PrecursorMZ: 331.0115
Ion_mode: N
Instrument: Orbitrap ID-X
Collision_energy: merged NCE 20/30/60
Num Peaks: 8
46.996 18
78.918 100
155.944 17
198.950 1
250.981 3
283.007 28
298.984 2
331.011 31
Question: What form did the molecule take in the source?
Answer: [M-H]-
Question: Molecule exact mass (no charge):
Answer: 332.0194
Question: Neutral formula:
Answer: C12H17BrN2O2S
Question: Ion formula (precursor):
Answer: C12H16BrN2O2S-
Question: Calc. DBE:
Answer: 5
Question: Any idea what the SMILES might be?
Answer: COC(CCSC)CNC(=O)c1cncc(Br)c1
